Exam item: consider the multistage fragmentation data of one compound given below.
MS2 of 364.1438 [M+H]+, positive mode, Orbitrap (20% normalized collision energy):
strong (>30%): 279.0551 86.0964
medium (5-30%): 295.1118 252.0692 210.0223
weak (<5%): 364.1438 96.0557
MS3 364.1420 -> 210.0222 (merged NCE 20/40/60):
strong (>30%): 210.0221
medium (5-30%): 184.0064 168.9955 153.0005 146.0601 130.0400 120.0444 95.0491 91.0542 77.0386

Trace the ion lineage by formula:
C16H22N5O3S+ -(C7H14N4)-> C9H8NO3S+
Question: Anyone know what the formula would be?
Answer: C16H21N5O3S
Question: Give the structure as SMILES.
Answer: O=C(NCCn1cncn1)c1ccccc1S(=O)(=O)N1CCCCC1
